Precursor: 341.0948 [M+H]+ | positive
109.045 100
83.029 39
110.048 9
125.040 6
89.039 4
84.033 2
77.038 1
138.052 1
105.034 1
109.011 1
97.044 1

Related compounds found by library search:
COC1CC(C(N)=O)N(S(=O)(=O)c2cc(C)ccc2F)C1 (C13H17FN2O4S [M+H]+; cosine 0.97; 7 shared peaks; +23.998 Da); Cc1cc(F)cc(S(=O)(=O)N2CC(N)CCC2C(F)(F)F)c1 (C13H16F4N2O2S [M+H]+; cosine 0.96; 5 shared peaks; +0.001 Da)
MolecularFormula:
C13H16F4N2O2S
Parent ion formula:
C13H17F4N2O2S+
Peak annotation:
109.045 C7H6F+; 89.039 C7H5+
Any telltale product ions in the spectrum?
109.045 = fluorobenzyl
Structure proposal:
Cc1cccc(S(=O)(=O)N2CC(N)CCC2C(F)(F)F)c1F
Compound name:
1-(2-fluoro-3-methylbenzenesulfonyl)-6-(trifluoromethyl)piperidin-3-amine
Instrument:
Bruker timsTOF Pro 2
CE:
60 eV
CCS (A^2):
165.2
